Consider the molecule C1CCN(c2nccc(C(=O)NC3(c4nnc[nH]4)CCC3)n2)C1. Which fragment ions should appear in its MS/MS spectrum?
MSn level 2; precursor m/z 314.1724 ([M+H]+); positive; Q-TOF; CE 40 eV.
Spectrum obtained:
m/z,Height
78.0344,0.12
94.0405,0.05
95.0609,0.12
106.0404,0.09
107.0482,0.11
120.0561,0.04
122.0717,0.84
123.0921,0.03
148.0873,1.00
164.1186,0.12
175.0987,0.02
189.1140,0.08
193.1087,0.23
258.1466,0.26
Collision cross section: 179.1
